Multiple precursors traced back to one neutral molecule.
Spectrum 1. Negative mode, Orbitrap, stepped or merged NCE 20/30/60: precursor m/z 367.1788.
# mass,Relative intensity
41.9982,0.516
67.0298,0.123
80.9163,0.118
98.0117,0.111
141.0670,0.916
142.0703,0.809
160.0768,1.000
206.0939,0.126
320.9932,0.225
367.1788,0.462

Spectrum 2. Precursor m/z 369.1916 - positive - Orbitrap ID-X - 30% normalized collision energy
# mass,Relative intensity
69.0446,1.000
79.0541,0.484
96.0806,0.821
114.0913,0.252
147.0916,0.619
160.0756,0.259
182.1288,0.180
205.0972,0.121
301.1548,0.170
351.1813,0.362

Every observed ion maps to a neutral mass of 368.1861 from 367.1788 as [M-H]-, 368.1843 from 369.1916 as [M+H]+.
FORMULA	C20H24N4O3
FRAGMENTS	from the [M-H]- precursor, 206.0939 C10H12N3O2-, 160.0768 C10H10NO-, 67.0298 C3H3N2-, 41.9982 CNO-
SMILES	O=C1CCc2cc(CC(=O)NC3CC(Cn4cccn4)CC3O)ccc2N1
